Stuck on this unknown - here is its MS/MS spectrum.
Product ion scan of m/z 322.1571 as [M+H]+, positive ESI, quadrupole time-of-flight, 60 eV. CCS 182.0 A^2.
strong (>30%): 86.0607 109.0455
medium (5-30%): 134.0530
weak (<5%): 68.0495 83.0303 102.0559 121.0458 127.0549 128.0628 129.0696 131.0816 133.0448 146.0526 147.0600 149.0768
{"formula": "C16H20FN3O3", "smiles": "C(N)(=O)C1CN(C(=O)NC2CC(c3cccc(F)c3)C2)CCO1", "name": "N4-[(1r,3r)-3-(3-fluorophenyl)cyclobutyl]morpholine-2,4-dicarboxamide"}
